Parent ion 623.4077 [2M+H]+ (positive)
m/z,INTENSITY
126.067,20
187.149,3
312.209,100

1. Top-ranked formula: C19H25N3O
2. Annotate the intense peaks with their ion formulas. 312.209 C19H26N3O+; 126.067 C5H8N3O+
3. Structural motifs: amide; benzene ring; pyrazole
4. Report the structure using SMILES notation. O=C(Cc1ccn[nH]1)NC(CC1CCCCC1)c1ccccc1
5. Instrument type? Bruker timsTOF Pro 2
6. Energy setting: 20 eV
7. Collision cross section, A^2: 263.5
